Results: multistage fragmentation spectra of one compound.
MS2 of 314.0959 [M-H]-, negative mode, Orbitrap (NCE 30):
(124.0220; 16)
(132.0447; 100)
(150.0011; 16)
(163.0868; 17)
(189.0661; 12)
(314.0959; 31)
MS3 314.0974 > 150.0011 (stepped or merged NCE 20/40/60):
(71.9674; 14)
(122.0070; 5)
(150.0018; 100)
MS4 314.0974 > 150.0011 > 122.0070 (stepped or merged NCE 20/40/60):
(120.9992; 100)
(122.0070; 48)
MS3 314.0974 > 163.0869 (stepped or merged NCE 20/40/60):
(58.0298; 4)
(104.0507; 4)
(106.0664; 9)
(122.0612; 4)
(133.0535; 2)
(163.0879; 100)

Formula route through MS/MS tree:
C16H16N3O2S- -(C9H12N2O)-> C7H4NOS- -(CO)-> C6H4NS-
C16H16N3O2S- -(C7H5NOS)-> C9H11N2O-
formula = C16H17N3O2S
smiles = CNC(=O)Cc1ccc(NC(=O)c2cccnc2SC)cc1
